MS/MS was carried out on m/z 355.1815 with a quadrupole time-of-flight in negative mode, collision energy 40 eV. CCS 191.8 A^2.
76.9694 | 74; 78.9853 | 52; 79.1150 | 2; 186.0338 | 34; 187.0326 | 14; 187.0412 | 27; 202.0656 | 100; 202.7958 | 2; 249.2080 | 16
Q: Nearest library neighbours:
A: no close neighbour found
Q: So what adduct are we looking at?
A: [M-H]-
Q: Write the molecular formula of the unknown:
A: C16H28N4O3S
Q: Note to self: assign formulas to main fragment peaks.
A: 202.0656 C7H12N3O2S-; 78.9853 CH3O2S-; 76.9694 CHO2S-
Q: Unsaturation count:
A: 5
Q: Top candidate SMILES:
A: CC(C)c1nnc(S(=O)(=O)CC(=O)NC2CCCCCCC2)n1C
Q: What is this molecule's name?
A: N-cyclooctyl-2-{[4-methyl-5-(propan-2-yl)-4H-1,2,4-triazol-3-yl]sulfonyl}acetamide
